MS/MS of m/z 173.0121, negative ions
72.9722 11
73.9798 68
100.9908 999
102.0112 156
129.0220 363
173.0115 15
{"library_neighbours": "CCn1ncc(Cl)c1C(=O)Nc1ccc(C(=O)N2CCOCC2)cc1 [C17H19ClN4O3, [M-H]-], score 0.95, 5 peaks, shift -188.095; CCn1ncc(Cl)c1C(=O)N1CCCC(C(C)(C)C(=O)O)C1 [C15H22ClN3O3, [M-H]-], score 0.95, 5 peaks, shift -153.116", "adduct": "[M-H]-", "neutral_mass": "174.0196", "candidate_formulas": "C5H7N2O3P (-0.3 ppm), C6H7ClN2O2 (-1.3 ppm)", "formula": "C6H7ClN2O2", "fragments": "129.0220 C5H6ClN2-; 100.9908 C3H2ClN2-", "neutral_losses": "CO2 (carbon dioxide) to 129.0220", "name": "4-Chloro-1-ethyl-1H-pyrazole-5-carboxylic acid", "smiles": "CCn1ncc(Cl)c1C(=O)O", "instrument": "Orbitrap ID-X", "collision_energy": "NCE 20"}
